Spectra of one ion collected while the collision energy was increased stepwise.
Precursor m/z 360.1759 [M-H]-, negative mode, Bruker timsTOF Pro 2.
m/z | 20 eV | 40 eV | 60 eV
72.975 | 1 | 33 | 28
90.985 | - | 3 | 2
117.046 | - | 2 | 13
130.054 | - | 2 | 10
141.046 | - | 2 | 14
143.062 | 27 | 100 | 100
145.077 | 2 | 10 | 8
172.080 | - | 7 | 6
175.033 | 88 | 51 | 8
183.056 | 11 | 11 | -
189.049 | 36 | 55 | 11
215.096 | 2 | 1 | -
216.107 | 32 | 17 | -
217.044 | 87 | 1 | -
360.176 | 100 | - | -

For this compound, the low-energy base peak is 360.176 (C19H26N3O2S-) and the high-energy base peak is 143.062 (C9H7N2-).
- Major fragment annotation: 217.044 C11H9N2OS-; 216.107 C10H18NO2S-; 189.049 C10H9N2S-; 175.033 C9H7N2S-; 145.077 C9H9N2-; 143.062 C9H7N2-; 130.054 C8H6N2-; 117.046 C7H5N2-
- What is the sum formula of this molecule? C19H27N3O2S
- Inferred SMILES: CC(SCC(=O)N(CCO)C1CCCCC1)c1nc2ccccc2[nH]1
